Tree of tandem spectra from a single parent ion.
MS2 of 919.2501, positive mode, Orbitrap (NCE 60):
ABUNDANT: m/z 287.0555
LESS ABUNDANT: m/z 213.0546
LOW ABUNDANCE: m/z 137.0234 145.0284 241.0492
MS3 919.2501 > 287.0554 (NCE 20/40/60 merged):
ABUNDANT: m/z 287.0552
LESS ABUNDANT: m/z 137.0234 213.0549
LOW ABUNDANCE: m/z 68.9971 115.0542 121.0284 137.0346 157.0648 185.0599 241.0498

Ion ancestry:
C42H47O23+ -(C27H36O17)-> C15H11O6+
Adduct: [M]+
Formula: C42H47O23+
Np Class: Shikimates and Phenylpropanoids > Flavonoids > Anthocyanidins
Smiles: COc1cc(C=CC(=O)OCC2OC(OCC3OC(Oc4cc5c(O)cc(O)cc5[o+]c4-c4ccc(O)c(O)c4)C(OC4OCC(O)C(O)C4O)C(O)C3O)C(O)C(O)C2O)ccc1O
Name: Cyanidin 3-xylosyl(feruloylglucosyl)galactoside
Main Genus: Daucus
